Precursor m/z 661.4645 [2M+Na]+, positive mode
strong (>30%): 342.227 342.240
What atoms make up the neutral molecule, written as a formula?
C17H29N5O
Interpreted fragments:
342.227 C17H29N5NaO+
Instrument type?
Bruker timsTOF Pro 2
Collision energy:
20 eV
CCS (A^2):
262.4
